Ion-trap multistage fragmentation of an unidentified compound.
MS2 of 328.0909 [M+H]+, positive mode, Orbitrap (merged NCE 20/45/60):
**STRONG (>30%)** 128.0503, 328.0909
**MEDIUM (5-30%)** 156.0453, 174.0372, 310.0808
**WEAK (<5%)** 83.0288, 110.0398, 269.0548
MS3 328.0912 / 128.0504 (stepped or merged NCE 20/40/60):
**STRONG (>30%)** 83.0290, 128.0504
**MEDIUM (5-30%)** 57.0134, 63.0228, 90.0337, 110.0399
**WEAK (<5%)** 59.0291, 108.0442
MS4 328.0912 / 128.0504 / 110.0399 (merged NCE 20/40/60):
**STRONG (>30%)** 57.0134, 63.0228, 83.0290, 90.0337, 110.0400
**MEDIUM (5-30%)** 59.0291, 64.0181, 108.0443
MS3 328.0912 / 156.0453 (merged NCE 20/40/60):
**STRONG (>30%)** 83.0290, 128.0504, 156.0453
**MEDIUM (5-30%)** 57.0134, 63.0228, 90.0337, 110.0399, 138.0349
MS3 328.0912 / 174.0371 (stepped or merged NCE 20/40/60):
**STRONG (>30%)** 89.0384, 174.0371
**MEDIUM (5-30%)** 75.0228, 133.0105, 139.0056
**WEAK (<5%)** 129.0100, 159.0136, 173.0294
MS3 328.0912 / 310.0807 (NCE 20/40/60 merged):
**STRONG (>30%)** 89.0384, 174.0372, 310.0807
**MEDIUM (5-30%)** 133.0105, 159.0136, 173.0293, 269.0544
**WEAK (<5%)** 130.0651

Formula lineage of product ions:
C17H15FN3OS+, minus C7H7FN2O gives C10H8NS+
C17H15FN3OS+, minus H2O gives C17H13FN3S+
Question: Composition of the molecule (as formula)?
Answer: C17H14FN3OS
Question: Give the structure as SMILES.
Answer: c1(C(=O)Nc2cccc(-c3csc(C)n3)c2)cc(C)c(F)cn1
